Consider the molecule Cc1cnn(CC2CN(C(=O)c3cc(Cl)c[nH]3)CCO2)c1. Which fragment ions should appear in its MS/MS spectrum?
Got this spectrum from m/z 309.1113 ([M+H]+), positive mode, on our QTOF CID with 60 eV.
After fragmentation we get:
72.985 10.3 / 80.050 9.8 / 82.066 7.8 / 83.061 16.4 / 94.066 11.0 / 95.061 39.0 / 99.996 75.0 / 100.076 39.8 / 121.077 63.2 / 127.991 100.0 / 139.088 72.3 / 182.130 18.1
CCS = 170.1
